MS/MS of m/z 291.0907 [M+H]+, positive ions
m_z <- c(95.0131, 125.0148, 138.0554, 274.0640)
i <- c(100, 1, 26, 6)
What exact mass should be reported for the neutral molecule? 290.0822. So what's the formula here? C15H15ClN2O2. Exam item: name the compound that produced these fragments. 3-(3-chlorophenyl)-1-(furan-3-carbonyl)piperazine. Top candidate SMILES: O=C(c1ccoc1)N1CCNC(c2cccc(Cl)c2)C1. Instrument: Bruker timsTOF Pro 2. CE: 40 eV. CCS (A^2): 171.1.
